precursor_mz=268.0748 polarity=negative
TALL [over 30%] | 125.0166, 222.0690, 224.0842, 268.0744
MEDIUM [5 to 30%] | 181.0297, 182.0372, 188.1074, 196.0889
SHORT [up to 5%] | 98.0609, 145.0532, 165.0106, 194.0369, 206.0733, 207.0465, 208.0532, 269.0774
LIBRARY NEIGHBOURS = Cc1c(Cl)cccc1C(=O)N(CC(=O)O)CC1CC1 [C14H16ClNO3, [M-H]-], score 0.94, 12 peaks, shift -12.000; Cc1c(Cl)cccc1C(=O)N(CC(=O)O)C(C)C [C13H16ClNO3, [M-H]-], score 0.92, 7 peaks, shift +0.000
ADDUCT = [M-H]-
CANDIDATE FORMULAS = C13H16ClNO3 (+0.8 ppm), C12H8FN7 (-1.7 ppm), C9H9F2N7O (-5.9 ppm); 24 CHNOPSFCl formulas within 10 ppm
FORMULA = C13H16ClNO3
PRECURSOR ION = C13H15ClNO3-
NEUTRAL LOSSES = CO2 (carbon dioxide) to 224.0842; CH2O2 (formic acid (or H2O + CO)) to 222.0690
NAME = 2-[1-(3-chloro-2-methylphenyl)-N-methylformamido]butanoic acid
SMILES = c1ccc(C(=O)N(C)C(CC)C(=O)O)c(C)c1Cl
INSTRUMENT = Bruker timsTOF Pro 2
COLLISION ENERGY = 20/40/60 eV combined
CCS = 161.7
